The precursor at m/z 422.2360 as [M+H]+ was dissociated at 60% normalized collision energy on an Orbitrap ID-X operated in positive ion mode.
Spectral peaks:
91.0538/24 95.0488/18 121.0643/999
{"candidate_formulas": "C17H34F3NO7 (0.0 ppm), C23H35NO4S (+0.1 ppm), C12H32FN7O8 (-2.2 ppm), C24H28FN5O (+2.2 ppm), C14H34F3N7S2 (+4.3 ppm); 34 CHNOPSFCl formulas within 5 ppm", "formula": "C23H35NO4S", "diagnostic_ions": "121.0643 = methoxybenzyl, 91.0538 = benzyl/tropylium", "rdbe": "7", "smiles": "CCCCC1CCC(C(=O)N(Cc2ccc(OC)cc2)C2CCS(=O)(=O)C2)CC1"}
